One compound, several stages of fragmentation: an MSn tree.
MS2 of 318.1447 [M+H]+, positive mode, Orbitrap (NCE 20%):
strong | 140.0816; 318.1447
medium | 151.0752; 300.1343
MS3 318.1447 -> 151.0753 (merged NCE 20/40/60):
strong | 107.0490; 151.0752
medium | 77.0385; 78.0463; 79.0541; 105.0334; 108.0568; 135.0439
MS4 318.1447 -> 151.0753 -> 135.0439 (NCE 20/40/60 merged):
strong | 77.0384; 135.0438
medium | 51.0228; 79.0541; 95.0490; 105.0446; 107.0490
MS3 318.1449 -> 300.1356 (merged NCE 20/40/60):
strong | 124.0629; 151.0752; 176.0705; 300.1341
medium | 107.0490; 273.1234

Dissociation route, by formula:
C16H20N3O4+ -(C7H9N3O2)-> C9H11O2+ -(CH4)-> C8H7O2+
C16H20N3O4+ -(H2O)-> C16H18N3O3+
Question: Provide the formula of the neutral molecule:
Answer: C16H19N3O4
Question: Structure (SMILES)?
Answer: COc1ccc(CC(=O)NCc2nc(=O)cc(C)[nH]2)cc1OC
